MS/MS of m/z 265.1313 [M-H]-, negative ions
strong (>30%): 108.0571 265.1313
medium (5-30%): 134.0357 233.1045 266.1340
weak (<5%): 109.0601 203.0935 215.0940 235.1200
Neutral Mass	266.1379
Formula	C12H18N4O3
Precursor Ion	C12H17N4O3-
Fragments	233.1045 C11H13N4O2-, 215.0940 C11H11N4O-, 203.0935 C10H11N4O-, 134.0357 C6H4N3O-, 108.0571 C5H6N3-
Groups	alcohol, methoxy, urea, pyrrolidine
Smiles	COC1CC(CO)N(C(=O)Nc2ccnnc2C)C1
Instrument	Bruker timsTOF Pro 2
Collision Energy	20 eV
Ccs	163.1
